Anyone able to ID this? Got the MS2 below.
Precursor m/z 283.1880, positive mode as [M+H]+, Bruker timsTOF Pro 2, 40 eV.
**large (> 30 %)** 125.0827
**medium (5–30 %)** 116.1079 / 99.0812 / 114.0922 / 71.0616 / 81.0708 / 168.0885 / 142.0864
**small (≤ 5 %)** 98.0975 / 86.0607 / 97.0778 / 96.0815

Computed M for [M+H]+: 283.1880 - 1.0073 = 282.1807
Against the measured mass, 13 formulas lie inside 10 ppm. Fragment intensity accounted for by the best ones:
C12H22N6O2 +1.1 ppm, 100%
C9H23FN6O3 -3.0 ppm, 29%
C10H27N4O3P -4.8 ppm, 33%
C11H26N2O6 +5.8 ppm, 13%
C10H21F3N6 +9.7 ppm, 18%
Most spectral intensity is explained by C12H22N6O2; it sits at +1.1 ppm with RDBE 5.
Product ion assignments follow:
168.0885 C6H10N5O+, loss of C6H13NO
125.0827 C5H9N4+, loss of C7H14N2O2
116.1079 C6H14NO+, loss of C6H9N5O
114.0922 C6H12NO+, loss of C6H11N5O
99.0812 C6H11O+, loss of C6H12N6O
81.0708 C6H9+, loss of C6H14N6O2
71.0616 C3H7N2+, loss of C9H16N4O2
Q: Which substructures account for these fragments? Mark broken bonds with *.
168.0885 *C(=O)NCc1nnc(N(C)C)[nH]1
125.0827 *Cc1nnc(N(C)C)[nH]1
116.1079 *N1CCCC1(C)CO
114.0922 *N1CCCC1(C)CO
Structure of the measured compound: N-{[5-(dimethylamino)-4H-1,2,4-triazol-3-yl]methyl}-2-(hydroxymethyl)-2-methylpyrrolidine-1-carboxamide, C12H22N6O2, CN(C)c1nnc(CNC(=O)N2CCCC2(C)CO)[nH]1.
